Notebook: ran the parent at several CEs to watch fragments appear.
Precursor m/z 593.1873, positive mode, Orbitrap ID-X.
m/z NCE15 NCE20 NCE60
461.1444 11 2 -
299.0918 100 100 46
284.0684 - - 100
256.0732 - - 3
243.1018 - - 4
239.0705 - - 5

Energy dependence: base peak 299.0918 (C17H15O5+) at low CE -> 284.0684 (C16H12O5+) at high CE.
Q: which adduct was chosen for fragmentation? [M+H]+
Label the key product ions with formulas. 461.1444 C23H25O10+; 299.0918 C17H15O5+; 284.0684 C16H12O5+
Formula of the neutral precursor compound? C28H32O14
Chemical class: Phenylpropanoids and polyketides > Isoflavonoids > Isoflavonoid O-glycosides
Classification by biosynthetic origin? Shikimates and Phenylpropanoids > Isoflavonoids > Isoflavones
Structure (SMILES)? COc1ccc(-c2coc3c(OC)c(OC4OC(COC5OCC(O)(CO)C5O)C(O)C(O)C4O)ccc3c2=O)cc1
Most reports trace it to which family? Rutaceae
